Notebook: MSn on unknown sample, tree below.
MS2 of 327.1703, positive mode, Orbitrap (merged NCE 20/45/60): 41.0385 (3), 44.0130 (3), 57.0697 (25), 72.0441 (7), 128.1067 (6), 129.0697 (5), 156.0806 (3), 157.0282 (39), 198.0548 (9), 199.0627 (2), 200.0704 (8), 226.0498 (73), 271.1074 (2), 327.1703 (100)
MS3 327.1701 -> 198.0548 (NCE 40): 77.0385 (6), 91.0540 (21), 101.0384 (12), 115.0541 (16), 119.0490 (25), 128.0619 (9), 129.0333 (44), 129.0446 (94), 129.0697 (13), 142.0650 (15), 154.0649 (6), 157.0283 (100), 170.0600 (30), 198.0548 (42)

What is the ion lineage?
C19H23N2O3+ -(C7H15NO)-> C12H8NO2+
Adduct	[M+H]+
Formula	C19H22N2O3
Smiles	CCCCN(CC)C(=O)c1cc2c(=O)oc3ccccc3c2n1C
Name	N-BUTYL-N-ETHYL-1-METHYL-4-OXO-1H,4H-CHROMENO[4,3-B]PYRROLE-2-CARBOXAMIDE
